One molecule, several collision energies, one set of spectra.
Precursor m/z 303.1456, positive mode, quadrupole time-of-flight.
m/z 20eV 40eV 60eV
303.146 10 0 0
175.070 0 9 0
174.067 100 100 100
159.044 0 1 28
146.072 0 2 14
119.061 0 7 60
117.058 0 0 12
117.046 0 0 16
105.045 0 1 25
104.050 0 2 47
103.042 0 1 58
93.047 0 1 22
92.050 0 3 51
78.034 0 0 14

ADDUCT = [M+H]+
FRAGMENTS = 174.067 C9H8N3O+, 146.072 C8H8N3+, 117.046 C7H5N2+, 93.047 C5H5N2+, 92.050 C6H6N+, 78.034 C5H4N+
FORMULA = C15H18N4O3
SMILES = Cn1ncc(C(=O)N2CCC(C(=O)O)CC2)c1-n1cccc1
